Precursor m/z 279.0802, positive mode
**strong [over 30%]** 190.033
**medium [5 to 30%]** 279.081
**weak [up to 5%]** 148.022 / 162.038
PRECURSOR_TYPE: [M+H]+. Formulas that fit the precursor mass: C8H17F2O6P (-0.6 ppm), C13H14N2O3S (+1.5 ppm), C10H15FN2O4S (-2.6 ppm); 41 CHNOPSFCl formulas within 10 ppm. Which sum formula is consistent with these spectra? C13H14N2O3S. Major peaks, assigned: 190.033 C10H8NOS+, 162.038 C9H8NS+. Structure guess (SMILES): COC(=O)CNC(=O)CCc1nc2ccccc2s1. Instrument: Bruker timsTOF Pro 2. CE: 20 eV. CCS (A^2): 162.2.
